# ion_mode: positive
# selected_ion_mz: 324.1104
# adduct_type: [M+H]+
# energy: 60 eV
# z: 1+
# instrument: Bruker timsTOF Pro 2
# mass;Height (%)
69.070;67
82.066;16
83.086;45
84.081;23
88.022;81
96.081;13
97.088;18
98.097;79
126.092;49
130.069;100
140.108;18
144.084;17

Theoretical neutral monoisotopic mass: 323.1028
Which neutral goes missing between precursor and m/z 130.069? C5H5F3N4O
Peaks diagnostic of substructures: 84.081 = tetrahydropyridinium (piperidine type)
Deduce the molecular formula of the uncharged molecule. C11H16F3N5OS
In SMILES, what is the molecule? CC1CCN(C(=O)CSc2nnnn2CC(F)(F)F)CC1
Any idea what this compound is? 1-(4-methylpiperidin-1-yl)-2-{[1-(2,2,2-trifluoroethyl)-1H-1,2,3,4-tetrazol-5-yl]sulfanyl}ethan-1-one
